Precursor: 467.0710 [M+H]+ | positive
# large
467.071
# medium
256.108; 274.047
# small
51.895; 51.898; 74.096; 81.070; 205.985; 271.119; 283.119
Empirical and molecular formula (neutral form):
C22H19BrN4O3
Candidate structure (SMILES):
COc1cccc(-n2nc3c(=O)n(CC(=O)c4ccc(Br)cc4)nc(C)c3c2C)c1
MS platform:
Orbitrap ID-X
Energy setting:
NCE 20%
